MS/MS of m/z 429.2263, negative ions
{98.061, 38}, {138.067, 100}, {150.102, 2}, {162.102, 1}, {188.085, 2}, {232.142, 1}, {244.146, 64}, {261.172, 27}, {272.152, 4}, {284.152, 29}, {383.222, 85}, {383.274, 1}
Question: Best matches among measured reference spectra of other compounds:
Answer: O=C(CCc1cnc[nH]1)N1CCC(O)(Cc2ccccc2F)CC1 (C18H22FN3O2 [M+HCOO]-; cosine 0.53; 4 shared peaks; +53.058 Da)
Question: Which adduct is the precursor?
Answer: [M+HCOO]-
Question: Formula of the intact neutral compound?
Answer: C20H28N6O2
Question: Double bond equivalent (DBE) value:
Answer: 10
Question: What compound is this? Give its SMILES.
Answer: c1ncn(C)c1C1CN(C(=O)Cn2cc(C)cn2)CC1CNC(=O)C1(C)CC1
Question: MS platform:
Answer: Bruker timsTOF Pro 2
Question: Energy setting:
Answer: 40 eV
Question: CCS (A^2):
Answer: 205.3
